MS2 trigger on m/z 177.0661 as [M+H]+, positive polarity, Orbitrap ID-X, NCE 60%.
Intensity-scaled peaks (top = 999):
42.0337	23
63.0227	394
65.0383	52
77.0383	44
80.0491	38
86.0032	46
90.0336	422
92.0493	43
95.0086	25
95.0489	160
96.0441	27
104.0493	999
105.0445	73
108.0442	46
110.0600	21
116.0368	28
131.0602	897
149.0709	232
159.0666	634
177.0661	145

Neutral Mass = 176.0586
Fragments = 149.0709 C8H9N2O+, 131.0602 C8H7N2+, 77.0383 C6H5+
Diagnostic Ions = 77.0383 = phenyl
Formula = C9H8N2O2
Groups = carboxylic acid; benzene ring; imidazole
Smiles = Cc1nc2c(C(=O)O)cccc2[nH]1
